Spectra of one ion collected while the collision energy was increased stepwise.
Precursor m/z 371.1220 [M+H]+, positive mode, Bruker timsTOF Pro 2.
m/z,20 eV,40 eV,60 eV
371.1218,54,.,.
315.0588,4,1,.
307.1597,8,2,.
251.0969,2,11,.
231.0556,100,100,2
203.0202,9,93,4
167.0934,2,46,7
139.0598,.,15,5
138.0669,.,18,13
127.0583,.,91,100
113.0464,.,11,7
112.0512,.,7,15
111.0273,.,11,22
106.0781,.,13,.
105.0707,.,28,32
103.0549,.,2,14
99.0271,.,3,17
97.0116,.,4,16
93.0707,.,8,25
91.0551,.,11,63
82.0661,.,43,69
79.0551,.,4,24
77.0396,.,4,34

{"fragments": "167.0934 C7H11N4O+; 138.0669 C6H8N3O+; 127.0583 C7H11S+; 112.0512 C4H6N3O+; 82.0661 C5H8N+", "formula": "C15H22N4O3S2", "smiles": "CC(C)(C)c1ccc(S(=O)(=O)N2CCC(c3nc(=O)[nH][nH]3)CC2)s1"}
